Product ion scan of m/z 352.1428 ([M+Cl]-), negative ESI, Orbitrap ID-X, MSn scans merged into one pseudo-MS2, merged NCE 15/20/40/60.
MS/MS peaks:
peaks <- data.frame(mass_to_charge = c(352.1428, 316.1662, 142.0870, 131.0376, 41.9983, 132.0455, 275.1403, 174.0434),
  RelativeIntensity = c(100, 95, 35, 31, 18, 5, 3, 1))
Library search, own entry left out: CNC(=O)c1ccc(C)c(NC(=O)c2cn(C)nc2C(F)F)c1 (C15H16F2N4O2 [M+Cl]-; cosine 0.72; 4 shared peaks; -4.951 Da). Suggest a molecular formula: C17H23N3O3. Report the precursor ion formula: C17H23ClN3O3-. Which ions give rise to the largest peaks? 316.1662 C17H22N3O3-, 142.0870 C7H12NO2-, 41.9983 CNO-. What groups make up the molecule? alcohol; urea; benzene ring. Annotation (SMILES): c1(-c2onc(C)c2NC(=O)NC(C)(C)C(C)(C)O)ccccc1.
